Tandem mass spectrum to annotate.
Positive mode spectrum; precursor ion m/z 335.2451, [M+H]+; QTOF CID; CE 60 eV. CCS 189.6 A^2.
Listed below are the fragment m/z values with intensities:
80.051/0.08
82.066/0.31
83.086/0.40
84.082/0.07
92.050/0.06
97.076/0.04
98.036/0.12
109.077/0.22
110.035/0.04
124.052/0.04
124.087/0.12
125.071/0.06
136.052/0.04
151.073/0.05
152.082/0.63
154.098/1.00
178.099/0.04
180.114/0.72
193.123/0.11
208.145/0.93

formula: C18H30N4O2
smiles: CC(C)(C)c1nc(N2CCC(NC(=O)CC3CCCC3)CC2)no1
